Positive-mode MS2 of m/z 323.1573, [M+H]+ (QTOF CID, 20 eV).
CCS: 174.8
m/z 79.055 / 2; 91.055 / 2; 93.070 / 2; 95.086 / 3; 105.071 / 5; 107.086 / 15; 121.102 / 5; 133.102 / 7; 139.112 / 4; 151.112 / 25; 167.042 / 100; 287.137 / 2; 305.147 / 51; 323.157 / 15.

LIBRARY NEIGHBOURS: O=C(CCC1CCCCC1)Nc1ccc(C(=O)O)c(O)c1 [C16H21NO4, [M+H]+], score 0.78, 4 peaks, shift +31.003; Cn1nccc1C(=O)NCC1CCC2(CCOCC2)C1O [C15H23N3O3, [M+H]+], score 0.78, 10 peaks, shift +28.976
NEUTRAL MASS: 322.1493
CANDIDATE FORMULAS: C14H21F3N2O3 (-1.3 ppm), C17H20F2N2O2 (+2.3 ppm), C15H25F2O3P (-2.8 ppm), C14H27ClN2O2S (+5.7 ppm); 37 CHNOPSFCl formulas within 10 ppm
FORMULA: C17H20F2N2O2
SMILES: N#Cc1cc(F)c(NCC2CCC3(CCOCC3)C2O)c(F)c1
